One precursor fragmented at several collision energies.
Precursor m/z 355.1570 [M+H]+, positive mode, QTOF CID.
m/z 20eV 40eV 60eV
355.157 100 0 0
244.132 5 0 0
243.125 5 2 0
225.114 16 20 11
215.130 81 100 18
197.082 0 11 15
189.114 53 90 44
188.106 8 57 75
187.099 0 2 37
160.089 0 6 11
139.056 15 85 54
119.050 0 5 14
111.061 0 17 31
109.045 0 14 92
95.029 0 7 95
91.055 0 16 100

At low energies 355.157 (C19H20FN4O2+) dominates the spectrum; 91.055 (C7H7+) does so at high energies.
1. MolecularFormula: C19H19FN4O2
2. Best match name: N-[2-(3-ethyl-1H-1,2,4-triazol-5-yl)phenyl]-2-(2-fluorophenoxy)propanamide
3. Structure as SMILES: CCc1nc(-c2ccccc2NC(=O)C(C)Oc2ccccc2F)n[nH]1
